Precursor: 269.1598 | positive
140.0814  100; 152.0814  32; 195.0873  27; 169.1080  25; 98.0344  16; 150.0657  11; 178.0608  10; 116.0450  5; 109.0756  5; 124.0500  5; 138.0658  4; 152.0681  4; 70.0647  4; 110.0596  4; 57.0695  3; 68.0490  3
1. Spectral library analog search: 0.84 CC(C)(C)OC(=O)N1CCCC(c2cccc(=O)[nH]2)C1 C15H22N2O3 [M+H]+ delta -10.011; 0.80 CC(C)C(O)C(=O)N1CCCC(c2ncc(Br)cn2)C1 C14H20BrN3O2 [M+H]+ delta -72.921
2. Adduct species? [M+H]+
3. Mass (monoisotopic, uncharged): 268.1535
4. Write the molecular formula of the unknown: C12H20N4O3
5. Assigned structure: CC(C)(C)OC(=O)N1CCCC(c2n[nH]c(=O)[nH]2)C1
6. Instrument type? Orbitrap ID-X
7. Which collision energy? NCE 60
